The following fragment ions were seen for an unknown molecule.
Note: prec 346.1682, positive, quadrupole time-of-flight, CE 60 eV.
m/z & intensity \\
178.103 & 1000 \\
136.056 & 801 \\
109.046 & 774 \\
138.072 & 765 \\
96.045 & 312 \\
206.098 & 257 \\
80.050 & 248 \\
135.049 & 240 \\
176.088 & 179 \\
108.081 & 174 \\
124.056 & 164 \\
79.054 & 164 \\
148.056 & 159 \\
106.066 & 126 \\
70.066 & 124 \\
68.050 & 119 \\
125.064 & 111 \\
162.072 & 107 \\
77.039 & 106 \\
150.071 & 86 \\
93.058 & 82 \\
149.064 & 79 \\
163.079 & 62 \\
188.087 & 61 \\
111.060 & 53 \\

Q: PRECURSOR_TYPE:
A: [M+H]+
Q: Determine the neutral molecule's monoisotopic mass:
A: 345.1601
Q: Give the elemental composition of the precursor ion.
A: C17H21FN5O2+
Q: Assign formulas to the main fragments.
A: 178.103 C11H13FN+; 138.072 C8H9FN+; 136.056 C8H7FN+; 109.046 C7H6F+; 96.045 C5H6NO+
Q: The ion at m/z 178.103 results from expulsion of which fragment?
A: C6H8N4O2
Q: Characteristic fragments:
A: 109.046 = fluorobenzyl
Q: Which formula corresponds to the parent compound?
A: C17H20FN5O2
Q: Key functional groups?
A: amide; lactam; benzene ring; aryl fluoride
Q: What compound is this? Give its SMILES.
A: C1(=O)C(n2cc(CNC(C)=O)nn2)CCCN1c1ccc(F)cc1C
